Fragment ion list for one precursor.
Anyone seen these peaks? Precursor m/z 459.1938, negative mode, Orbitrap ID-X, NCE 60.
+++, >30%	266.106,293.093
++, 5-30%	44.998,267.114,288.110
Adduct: [M+HCOO]-
Formula: C23H27FN2O4
Smiles: CC(=O)Nc1c(F)cc(C(=O)NC2CCC(O)CC2)cc1OC(C)c1ccccc1
